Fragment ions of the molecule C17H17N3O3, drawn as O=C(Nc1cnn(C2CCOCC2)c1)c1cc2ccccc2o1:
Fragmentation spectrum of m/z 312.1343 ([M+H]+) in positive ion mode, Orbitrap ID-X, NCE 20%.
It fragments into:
312.1343: 100 [C17H18N3O3+], 228.0768: 58 [C12H10N3O2+], 240.0768: 37 [C13H10N3O2+], 85.0646: 7 [C5H9O+], 67.0540: 4 [C5H7+], 145.0288: 3 [C9H5O2+], 57.0698: 2 [C4H9+]
